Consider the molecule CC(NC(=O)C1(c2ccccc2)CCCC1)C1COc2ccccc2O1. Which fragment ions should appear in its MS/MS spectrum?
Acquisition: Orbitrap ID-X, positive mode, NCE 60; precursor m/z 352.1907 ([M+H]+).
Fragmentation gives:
67.0538 13 C5H7+
91.0538 100 C7H7+
121.0279 3 C7H5O2+
145.1007 27 C11H13+
